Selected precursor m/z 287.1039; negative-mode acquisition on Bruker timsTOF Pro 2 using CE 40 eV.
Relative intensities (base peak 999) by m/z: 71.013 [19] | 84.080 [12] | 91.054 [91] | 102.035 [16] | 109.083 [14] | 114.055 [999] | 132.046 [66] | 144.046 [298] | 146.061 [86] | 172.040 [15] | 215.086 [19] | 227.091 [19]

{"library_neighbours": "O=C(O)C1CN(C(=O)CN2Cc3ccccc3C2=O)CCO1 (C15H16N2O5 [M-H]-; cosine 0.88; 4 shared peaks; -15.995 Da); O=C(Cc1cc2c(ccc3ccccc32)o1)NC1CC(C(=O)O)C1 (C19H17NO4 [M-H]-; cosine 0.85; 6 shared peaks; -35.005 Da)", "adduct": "[M-H]-", "formula": "C15H16N2O4", "fragments": "144.046 C9H6NO-; 114.055 C5H8NO2-; 91.054 C7H7-", "smiles": "O=C(CN1Cc2ccccc2C1=O)NC1CC(C(=O)O)C1"}
